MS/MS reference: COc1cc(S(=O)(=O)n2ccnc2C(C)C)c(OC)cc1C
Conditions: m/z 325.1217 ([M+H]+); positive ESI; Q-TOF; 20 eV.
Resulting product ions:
91.054; 8% "C7H7+"
93.070; 2% "C7H9+"
108.057; 2% "C7H8O+"
119.050; 8% "C8H7O+"
121.065; 14% "C8H9O+"
123.081; 61% "C8H11O+"
139.076; 5% "C8H11O2+"
151.076; 100% "C9H11O2+"
167.071; 41%
215.038; 61% "C9H11O4S+"
217.035; 5%
325.122; 56% "C15H21N2O4S+"
